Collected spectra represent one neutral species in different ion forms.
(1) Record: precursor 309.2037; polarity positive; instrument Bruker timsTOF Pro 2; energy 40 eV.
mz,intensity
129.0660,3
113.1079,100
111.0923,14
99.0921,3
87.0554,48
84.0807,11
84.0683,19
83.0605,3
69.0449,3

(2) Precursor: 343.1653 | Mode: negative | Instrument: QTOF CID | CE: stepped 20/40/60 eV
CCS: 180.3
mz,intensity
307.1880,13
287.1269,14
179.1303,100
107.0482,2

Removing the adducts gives 308.1964 from 309.2037 as [M+H]+, 308.1959 from 343.1653 as [M+Cl]-.
Formula: C14H24N6O2
Fragments: from the [M+H]+ precursor, 113.1079 C6H13N2+; 111.0923 C6H11N2+; 87.0554 C3H7N2O+; 84.0807 C5H10N+; 84.0683 C4H8N2+
Smiles: n1cc[nH]c1C1CN(C(=O)NCCNC(C)=O)CCN1CC
